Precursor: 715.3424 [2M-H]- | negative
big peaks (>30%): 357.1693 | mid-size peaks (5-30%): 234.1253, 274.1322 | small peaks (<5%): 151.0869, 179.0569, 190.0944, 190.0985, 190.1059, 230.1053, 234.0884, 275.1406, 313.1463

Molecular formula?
C17H22N6O3
Which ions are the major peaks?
357.1693 C17H21N6O3-, 274.1322 C13H16N5O2-, 234.1253 C12H16N3O2-, 179.0569 C7H7N4O2-
SMILES:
n1(C)cc(N2CCN(C(=O)c3n[nH]c4c3CC(C)OC4C)CC2=O)cn1
Instrument:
Bruker timsTOF Pro 2
Collision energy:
stepped 20/40/60 eV
CCS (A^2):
262.7
